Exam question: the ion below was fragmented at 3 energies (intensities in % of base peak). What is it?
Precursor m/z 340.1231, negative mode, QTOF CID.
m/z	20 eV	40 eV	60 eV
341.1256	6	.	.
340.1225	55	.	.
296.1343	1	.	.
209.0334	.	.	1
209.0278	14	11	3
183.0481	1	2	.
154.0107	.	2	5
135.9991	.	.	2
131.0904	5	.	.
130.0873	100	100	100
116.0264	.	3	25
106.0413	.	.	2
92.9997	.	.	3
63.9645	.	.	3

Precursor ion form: [M-H]-. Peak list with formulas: 209.0278 C10H9O3S-; 130.0873 C6H12NO2-; 116.0264 C8H4O-. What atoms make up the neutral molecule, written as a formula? C16H23NO5S. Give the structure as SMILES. CCS(=O)(=O)c1cccc(CC(=O)NC(CC(C)C)C(=O)O)c1.
